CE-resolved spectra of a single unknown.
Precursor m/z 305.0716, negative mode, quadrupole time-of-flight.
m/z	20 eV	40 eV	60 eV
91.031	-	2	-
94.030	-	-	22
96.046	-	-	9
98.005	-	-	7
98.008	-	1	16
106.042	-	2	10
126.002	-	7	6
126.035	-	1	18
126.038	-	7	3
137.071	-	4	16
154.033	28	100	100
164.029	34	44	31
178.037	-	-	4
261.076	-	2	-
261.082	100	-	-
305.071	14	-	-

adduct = [M-H]-
formula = C13H14N4O3S
smiles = Cn1cc(-c2ncc(C(=O)N3CCCC3C(=O)O)s2)cn1
